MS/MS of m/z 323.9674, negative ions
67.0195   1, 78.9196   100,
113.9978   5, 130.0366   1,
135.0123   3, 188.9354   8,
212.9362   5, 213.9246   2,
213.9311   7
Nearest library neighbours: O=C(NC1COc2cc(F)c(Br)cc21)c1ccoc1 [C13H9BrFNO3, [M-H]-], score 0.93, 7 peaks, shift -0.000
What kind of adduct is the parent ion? [M-H]-
Assigned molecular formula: C13H9BrFNO3
Best-matching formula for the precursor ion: C13H8BrFNO3-
Assigned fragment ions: 213.9311 C7H2BrFNO-, 188.9354 C6H3BrFO-, 78.9196 Br-
What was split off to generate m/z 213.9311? C6H6O2
State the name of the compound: N-(5-bromo-6-fluoro-2,3-dihydro-1-benzofuran-3-yl)furan-2-carboxamide
Annotated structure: O=C(NC1COc2cc(F)c(Br)cc21)c1ccco1
Instrument: Bruker timsTOF Pro 2
Collision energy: 60 eV
Collision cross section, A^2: 162.2
